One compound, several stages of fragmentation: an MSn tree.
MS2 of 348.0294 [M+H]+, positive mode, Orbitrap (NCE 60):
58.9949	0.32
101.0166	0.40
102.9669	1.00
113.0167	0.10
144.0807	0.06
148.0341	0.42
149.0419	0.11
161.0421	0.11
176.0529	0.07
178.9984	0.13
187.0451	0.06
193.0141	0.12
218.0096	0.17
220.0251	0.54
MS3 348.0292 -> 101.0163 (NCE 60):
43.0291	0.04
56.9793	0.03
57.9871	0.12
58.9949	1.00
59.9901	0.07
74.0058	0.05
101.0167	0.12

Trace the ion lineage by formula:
C15H14N3OS3+ -(C12H9NOS2)-> C3H5N2S+
formula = C15H13N3OS3
name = 2-{[4-(4-methylphenyl)-1,3-thiazol-2-yl]sulfanyl}-N-(1,3-thiazol-2-yl)acetamide
smiles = Cc1ccc(-c2csc(SCC(=O)Nc3nccs3)n2)cc1
